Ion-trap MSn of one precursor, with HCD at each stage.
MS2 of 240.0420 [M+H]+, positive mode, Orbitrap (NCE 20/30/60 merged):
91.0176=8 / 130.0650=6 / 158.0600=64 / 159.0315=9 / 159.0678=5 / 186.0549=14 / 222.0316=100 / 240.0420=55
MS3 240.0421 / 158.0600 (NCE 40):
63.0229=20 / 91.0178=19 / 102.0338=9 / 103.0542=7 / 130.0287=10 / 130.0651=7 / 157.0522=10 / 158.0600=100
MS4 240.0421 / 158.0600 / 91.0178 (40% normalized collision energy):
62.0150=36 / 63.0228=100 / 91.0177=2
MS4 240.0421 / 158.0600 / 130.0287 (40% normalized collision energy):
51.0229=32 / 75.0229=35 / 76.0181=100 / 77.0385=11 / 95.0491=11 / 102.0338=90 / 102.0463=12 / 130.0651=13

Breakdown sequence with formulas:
C11H11ClNO3+, minus CH3ClO2 gives C10H8NO+, minus C4H5N gives C6H3O+
C11H11ClNO3+, minus CH3ClO2 gives C10H8NO+, minus C2H4 gives C8H4NO+
- Proposed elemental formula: C11H10ClNO3
- Connectivity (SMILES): O=C(O)c1ccc(Cl)c(N2CCCC2=O)c1
